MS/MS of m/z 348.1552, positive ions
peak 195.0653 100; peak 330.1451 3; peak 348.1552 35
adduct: [M+H]+
neutral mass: 347.1481
candidate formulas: C17H21N3O5 (-0.6 ppm), C9H23ClFN7O4 (-1.4 ppm), C18H25N3S2 (-3.1 ppm); 28 CHNOPSFCl formulas within 5 ppm
formula: C17H21N3O5
fragments: 195.0653 C10H11O4+
smiles: COc1cc(C(=O)NCc2nc(=O)c(C)c(C)[nH]2)cc(OC)c1OC
instrument: Orbitrap ID-X
collision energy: NCE 20
